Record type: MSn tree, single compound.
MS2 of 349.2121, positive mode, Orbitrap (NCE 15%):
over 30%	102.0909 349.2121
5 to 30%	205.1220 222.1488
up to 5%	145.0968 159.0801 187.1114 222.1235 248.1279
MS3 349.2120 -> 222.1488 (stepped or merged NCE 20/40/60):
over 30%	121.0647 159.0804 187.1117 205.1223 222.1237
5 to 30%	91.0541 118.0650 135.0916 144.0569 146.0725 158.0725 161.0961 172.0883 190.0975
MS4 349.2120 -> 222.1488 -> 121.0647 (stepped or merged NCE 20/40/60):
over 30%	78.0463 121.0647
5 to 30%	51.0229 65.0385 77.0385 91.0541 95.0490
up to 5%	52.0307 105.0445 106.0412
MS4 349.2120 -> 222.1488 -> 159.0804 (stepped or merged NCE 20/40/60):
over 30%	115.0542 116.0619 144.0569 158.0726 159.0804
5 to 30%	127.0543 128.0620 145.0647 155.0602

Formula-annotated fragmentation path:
C19H29N2O4+ -(C6H9NO2)-> C13H20NO2+ -(C5H11NO)-> C8H9O+
C19H29N2O4+ -(C6H9NO2)-> C13H20NO2+ -(C2H9NO)-> C11H11O+
ADDUCT: [M+H]+
FORMULA: C19H28N2O4
SMILES: COc1ccc(C2(CNC(=O)NC3CCOCC3)CCOCC2)cc1
